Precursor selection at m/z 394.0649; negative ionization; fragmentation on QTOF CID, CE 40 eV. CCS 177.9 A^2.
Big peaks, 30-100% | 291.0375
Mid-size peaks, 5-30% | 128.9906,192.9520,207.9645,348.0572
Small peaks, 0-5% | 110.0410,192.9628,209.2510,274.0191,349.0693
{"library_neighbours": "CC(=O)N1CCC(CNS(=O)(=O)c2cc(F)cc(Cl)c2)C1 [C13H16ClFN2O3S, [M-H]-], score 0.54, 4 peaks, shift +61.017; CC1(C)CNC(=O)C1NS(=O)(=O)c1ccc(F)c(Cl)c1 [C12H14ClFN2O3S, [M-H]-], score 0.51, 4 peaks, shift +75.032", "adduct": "[M+HCOO]-", "formula": "C13H17ClFN3O3S", "fragments": "348.0572 C13H16ClFN3O3S-, 291.0375 C11H13ClFN2O2S-, 207.9645 C6H4ClFNO2S-, 128.9906 C6H3ClF-", "smiles": "CNC(=O)NC1CCCN(S(=O)(=O)c2ccc(F)c(Cl)c2)C1"}
